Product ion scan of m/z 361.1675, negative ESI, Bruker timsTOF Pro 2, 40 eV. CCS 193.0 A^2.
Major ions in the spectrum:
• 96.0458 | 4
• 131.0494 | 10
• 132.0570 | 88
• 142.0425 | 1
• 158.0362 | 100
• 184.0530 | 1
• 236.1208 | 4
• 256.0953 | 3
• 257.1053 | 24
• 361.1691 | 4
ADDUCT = [M-H]-
FORMULA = C21H22N4O2
SMILES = CC(c1ccccc1)n1c(NC(=O)C2CCCC(=O)N2)nc2ccccc21
